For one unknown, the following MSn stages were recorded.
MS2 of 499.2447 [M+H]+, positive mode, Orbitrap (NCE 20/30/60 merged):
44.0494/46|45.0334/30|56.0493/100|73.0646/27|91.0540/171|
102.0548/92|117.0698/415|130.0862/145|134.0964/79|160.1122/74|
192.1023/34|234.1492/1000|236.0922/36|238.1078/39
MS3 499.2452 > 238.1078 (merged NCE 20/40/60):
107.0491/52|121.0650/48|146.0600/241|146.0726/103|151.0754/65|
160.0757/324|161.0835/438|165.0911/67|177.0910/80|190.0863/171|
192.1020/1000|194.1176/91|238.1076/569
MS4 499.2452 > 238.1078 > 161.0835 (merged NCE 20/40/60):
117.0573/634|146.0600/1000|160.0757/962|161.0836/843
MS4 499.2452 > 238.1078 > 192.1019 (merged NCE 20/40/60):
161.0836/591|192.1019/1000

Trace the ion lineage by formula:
C27H35N2O7+ -(C15H19NO3)-> C12H16NO4+ -(C2H5O3)-> C10H11NO+
C27H35N2O7+ -(C15H19NO3)-> C12H16NO4+ -(CH2O2)-> C11H14NO2+
Question: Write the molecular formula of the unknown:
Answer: C27H34N2O7
Question: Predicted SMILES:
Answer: CCOC(=O)C(CCc1ccccc1)NC(C)C(=O)N1Cc2cc(OC)c(OC)cc2CC1C(=O)O
Question: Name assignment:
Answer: Moexipril
